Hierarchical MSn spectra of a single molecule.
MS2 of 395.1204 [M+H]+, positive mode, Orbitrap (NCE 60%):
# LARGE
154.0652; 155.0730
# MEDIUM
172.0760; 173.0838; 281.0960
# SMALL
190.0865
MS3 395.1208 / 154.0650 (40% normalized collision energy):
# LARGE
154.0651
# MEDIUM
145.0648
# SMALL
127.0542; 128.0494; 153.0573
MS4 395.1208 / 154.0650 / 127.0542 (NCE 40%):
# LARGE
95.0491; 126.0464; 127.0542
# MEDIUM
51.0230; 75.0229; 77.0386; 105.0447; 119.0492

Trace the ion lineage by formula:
C17H23N4O3S2+, minus C6H15N3O3S2 gives C11H8N+, minus CHN gives C10H7+
Formula	C17H22N4O3S2
Class	Organoheterocyclic compounds > Pyrrolidines > Phenylpyrrolidines
Smiles	Cc1cnc(NC(=O)c2cc(S(=O)(=O)N(C)C)ccc2N2CCCC2)s1
